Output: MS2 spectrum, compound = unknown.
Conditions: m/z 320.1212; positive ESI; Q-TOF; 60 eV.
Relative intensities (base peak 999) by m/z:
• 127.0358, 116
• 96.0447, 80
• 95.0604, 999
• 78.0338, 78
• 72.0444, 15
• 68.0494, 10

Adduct [M+H]+ -> M = 320.1212 - 1.0073 = 319.1139 Da
Of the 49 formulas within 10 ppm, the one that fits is C16H15F2N3O2 (+2.2 ppm, RDBE 10).
Product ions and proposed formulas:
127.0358 C7H5F2+, loss of C9H11N3O2
96.0447 C5H6NO+, loss of C11H10F2N2O
95.0604 C5H7N2+, loss of C11H9F2NO2
78.0338 C5H4N+, loss of C11H12F2N2O2
Fragmentation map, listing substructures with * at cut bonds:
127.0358 *Cc1cccc(F)c1F
95.0604 *Nc1ccncc1
78.0338 *c1ccncc1
Our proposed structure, O=C(Cc1cccc(F)c1F)NCCC(=O)Nc1ccncc1, matches the formula C16H15F2N3O2.
